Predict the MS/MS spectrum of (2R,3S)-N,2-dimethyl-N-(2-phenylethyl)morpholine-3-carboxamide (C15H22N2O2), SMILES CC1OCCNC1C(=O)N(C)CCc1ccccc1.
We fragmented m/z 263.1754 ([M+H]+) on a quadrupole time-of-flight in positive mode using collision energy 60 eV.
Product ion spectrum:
mz: [70.066, 72.082, 77.040, 79.055, 80.050, 82.066, 85.054, 100.077, 103.055, 105.071]
int: [22, 91, 259, 271, 75, 241, 25, 717, 293, 1000]
